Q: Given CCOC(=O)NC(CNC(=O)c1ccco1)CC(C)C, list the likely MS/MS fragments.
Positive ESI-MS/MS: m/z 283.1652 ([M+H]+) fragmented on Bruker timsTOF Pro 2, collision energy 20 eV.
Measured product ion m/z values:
mass <- c(237.1241, 95.0132, 194.1189, 124.0399, 112.0398, 283.1665, 193.1342)
int <- c(1.000, 0.858, 0.229, 0.057, 0.038, 0.021, 0.020)
ann <- c("C12H17N2O3+", "C5H3O2+", "C11H16NO2+", "C6H6NO2+", "C5H6NO2+", "C14H23N2O4+", "C11H17N2O+")
Ion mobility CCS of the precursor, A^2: 166.9
